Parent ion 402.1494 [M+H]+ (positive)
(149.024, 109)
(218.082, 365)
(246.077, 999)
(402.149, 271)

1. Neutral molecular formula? C20H23N3O4S
2. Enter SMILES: CC(C)(C)c1csc(NC(=O)C2CCCN2C(=O)c2ccc3c(c2)OCO3)n1
3. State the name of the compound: 1-(1,3-dioxaindane-5-carbonyl)-N-(4-tert-butyl-1,3-thiazol-2-yl)pyrrolidine-2-carboxamide
4. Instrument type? Bruker timsTOF Pro 2
5. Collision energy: 20 eV
6. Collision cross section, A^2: 201.3
